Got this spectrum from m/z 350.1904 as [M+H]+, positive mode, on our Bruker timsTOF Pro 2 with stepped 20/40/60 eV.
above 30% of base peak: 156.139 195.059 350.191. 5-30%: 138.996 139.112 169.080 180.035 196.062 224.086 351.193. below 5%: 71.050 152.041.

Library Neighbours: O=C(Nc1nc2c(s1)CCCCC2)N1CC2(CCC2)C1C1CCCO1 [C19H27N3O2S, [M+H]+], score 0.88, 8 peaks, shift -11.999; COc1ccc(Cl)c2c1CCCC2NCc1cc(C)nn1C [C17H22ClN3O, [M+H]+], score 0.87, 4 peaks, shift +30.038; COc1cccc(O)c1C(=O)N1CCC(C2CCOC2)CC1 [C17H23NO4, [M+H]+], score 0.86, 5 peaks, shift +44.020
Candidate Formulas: C11H27N9S2 (+0.1 ppm), C18H24F5N (+0.7 ppm), C18H27N3O2S (+2.1 ppm), C13H27F4N3OS (+5.8 ppm), C11H24FN9OS (+6.5 ppm); 39 CHNOPSFCl formulas within 10 ppm
Formula: C18H27N3O2S
Rdbe: 7
Smiles: CC1(C)CCc2sc(NC(=O)N3CC(C)(C)C3C3CCCO3)nc21
